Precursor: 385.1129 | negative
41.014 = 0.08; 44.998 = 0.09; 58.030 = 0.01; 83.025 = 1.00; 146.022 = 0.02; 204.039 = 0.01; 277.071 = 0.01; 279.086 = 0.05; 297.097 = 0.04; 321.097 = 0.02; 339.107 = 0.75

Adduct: [M+HCOO]-
Formula: C15H15F3N4O2
Fragments: 339.107 C15H14F3N4O2-, 83.025 C3H3N2O-, 41.014 CHN2-
Rdbe: 9
Smiles: Cc1nc(C2(NC(=O)c3ccc(C(F)(F)F)nc3)CCCC2)no1
Instrument: Orbitrap ID-X, MSn scans merged into one pseudo-MS2
Collision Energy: stepped or merged NCE 15/20/40/60
